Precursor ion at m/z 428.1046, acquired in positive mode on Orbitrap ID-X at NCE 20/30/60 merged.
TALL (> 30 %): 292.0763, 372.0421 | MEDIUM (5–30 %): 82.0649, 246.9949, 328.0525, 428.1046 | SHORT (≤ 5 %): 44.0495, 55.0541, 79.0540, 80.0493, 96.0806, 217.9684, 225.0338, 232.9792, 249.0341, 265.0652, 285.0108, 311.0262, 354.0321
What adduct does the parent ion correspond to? [M+H]+
What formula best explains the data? C18H20Cl2FN5O2
Tentative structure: CC(C)(C)OC(=O)N1C2CCC1CN(c1nc(Cl)nc3c(F)c(Cl)ncc13)C2
Known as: TERT-BUTYL 3-(2,7-DICHLORO-8-FLUOROPYRIDO[4,3-D]PYRIMIDIN-4-YL)-3,8-DIAZABICYCLO[3.2.1]OCTANE-8-CARBOXYLATE
